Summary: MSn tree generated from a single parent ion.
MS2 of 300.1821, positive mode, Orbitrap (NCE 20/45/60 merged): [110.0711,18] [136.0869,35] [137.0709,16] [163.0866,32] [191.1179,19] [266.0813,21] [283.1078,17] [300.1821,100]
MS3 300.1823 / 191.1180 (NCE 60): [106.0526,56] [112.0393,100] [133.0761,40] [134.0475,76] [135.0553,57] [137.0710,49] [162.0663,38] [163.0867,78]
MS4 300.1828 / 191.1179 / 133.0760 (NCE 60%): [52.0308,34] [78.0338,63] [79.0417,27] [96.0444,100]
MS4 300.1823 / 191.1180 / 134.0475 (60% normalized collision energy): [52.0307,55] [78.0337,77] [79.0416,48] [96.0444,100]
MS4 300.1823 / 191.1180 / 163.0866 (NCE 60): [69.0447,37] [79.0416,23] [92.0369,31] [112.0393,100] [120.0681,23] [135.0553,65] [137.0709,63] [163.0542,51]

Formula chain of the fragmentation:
C16H22N5O+, minus C5H7N3 gives C11H15N2O+, minus C3H6O gives C8H9N2+
C16H22N5O+, minus C5H7N3 gives C11H15N2O+, minus C4H9 gives C7H6N2O+
C16H22N5O+, minus C5H7N3 gives C11H15N2O+, minus C2H4 gives C9H11N2O+
Ionization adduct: [M+H]+. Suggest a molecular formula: C16H21N5O. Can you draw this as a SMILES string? c1cnc(N2CCN(c3cc(C)ncn3)CC2)c(OCC)c1.
